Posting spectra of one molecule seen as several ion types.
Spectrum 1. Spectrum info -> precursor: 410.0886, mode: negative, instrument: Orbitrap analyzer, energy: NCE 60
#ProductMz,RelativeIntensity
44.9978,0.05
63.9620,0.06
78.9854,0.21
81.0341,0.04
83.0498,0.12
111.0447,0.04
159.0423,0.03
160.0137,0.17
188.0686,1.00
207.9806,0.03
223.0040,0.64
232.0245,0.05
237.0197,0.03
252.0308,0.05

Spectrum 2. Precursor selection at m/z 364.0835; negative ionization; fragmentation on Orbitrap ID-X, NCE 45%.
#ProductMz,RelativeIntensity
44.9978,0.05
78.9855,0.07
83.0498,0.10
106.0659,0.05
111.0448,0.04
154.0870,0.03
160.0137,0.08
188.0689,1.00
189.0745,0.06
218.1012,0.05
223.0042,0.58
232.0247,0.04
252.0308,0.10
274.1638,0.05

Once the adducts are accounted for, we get 365.0904 from 410.0886 as [M+HCOO]-, 365.0908 from 364.0835 as [M-H]-.
What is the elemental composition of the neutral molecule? C15H18F3NO4S. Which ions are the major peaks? from the [M-H]- precursor, 252.0308 C9H9F3NO2S-, 223.0042 C8H6F3O2S-, 188.0689 C9H9F3N-, 83.0498 C5H7O-, 78.9855 CH3O2S-. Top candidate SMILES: C1CCC(O)(C(=O)NCc2cc(C(F)(F)F)cc(S(C)(=O)=O)c2)C1.
